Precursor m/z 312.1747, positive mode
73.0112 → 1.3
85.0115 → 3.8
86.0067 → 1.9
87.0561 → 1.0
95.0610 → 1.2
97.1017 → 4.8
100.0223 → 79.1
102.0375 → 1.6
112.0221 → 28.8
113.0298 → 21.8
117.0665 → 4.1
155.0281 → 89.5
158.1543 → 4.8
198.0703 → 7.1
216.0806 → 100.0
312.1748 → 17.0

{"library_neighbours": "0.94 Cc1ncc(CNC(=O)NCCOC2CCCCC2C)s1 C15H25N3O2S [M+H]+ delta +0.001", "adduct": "[M+H]+", "candidate_formulas": "C15H25N3O2S (+2.2 ppm), C14H30ClNO2S (-3.7 ppm), C13H27FNO4P (+4.0 ppm); 24 CHNOPSFCl formulas within 10 ppm", "formula": "C15H25N3O2S", "name": "3-[(4-methyl-1,3-thiazol-5-yl)methyl]-1-{2-[(2-methylcyclohexyl)oxy]ethyl}urea", "smiles": "s1cnc(C)c1CNC(=O)NCCOC1CCCCC1C", "instrument": "Bruker timsTOF Pro 2", "collision_energy": "stepped 20/40/60 eV", "ccs": "176.7"}
